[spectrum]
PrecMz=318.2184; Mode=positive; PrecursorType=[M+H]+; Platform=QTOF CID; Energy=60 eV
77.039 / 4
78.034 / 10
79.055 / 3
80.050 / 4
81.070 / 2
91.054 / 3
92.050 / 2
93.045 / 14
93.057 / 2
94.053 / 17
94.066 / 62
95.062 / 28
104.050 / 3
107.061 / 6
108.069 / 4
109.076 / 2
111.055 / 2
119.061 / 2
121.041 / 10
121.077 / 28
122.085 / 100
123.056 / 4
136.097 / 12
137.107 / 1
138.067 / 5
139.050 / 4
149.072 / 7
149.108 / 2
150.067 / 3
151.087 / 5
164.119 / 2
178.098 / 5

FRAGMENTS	122.085 C7H10N2+, 121.077 C7H9N2+, 121.041 C6H5N2O+, 95.062 C5H7N2+, 94.066 C6H8N+, 94.053 C5H6N2+, 93.045 C5H5N2+, 78.034 C5H4N+
FORMULA	C18H27N3O2
GROUPS	amide; alcohol; pyridine; pyrrolidine
SMILES	CCNc1cc(C(=O)N2CCCC2C2CCCCC2O)ccn1
